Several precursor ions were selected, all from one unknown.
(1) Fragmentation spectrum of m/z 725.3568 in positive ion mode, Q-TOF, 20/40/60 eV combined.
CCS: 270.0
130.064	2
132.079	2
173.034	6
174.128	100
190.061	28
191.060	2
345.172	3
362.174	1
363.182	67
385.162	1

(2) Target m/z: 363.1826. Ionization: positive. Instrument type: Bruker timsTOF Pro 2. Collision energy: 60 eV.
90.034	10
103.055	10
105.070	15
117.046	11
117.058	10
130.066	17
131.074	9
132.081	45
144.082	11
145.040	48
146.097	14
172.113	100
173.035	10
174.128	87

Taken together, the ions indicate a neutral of 362.1748 from 725.3568 as [2M+H]+; 362.1753 from 363.1826 as [M+H]+.
Q: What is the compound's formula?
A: C21H22N4O2
Q: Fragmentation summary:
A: from the [M+H]+ precursor, 174.128 C12H16N+, 172.113 C12H14N+, 145.040 C8H5N2O+, 132.081 C9H10N+, 130.066 C9H8N+
Q: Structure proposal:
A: CC(NC(=O)c1n[nH]c2ccccc2c1=O)c1cccc(N2CCCC2)c1
